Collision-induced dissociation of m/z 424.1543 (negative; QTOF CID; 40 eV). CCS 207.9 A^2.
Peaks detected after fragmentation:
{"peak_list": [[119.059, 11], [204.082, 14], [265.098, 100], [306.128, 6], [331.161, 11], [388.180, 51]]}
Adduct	[M+Cl]-
Neutral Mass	389.1852
Formula	C22H23N5O2
Neutral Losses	ClH (hydrogen chloride) to 388.180
Smiles	CN1C(=O)CC(C(=O)NCc2ccc(-c3ccncc3)cc2)C1c1nccn1C
